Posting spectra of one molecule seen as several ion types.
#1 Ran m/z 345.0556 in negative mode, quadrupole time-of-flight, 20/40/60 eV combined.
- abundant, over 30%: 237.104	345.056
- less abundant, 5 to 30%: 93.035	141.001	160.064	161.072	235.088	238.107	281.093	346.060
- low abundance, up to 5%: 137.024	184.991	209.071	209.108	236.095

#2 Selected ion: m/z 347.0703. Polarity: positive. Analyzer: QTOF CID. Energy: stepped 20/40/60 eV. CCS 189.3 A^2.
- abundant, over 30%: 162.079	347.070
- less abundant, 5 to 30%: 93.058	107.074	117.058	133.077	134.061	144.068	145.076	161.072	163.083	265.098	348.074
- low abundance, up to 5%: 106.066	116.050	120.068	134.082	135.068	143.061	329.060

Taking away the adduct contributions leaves 346.0629 from 345.0556 as [M-H]-, 346.0630 from 347.0703 as [M+H]+.
Formula	C16H14N2O5S
Fragments	from the [M-H]- precursor, 161.072 C9H9N2O-, 160.064 C9H8N2O-, 141.001 C6H5O2S-, 93.035 C6H5O-
Smiles	O=C1CCc2cc(NS(=O)(=O)c3ccc(C(=O)O)cc3)ccc2N1
